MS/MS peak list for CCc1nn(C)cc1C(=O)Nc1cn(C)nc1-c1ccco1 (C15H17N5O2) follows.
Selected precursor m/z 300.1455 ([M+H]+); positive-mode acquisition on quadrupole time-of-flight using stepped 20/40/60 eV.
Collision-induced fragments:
82.030 3
92.050 2 C6H6N+
109.077 8 C6H9N2+
111.093 7 C6H11N2+
122.048 3
137.072 100 C7H9N2O+
190.062 2 C9H8N3O2+
300.146 85 C15H18N5O2+
Collision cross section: 173.6
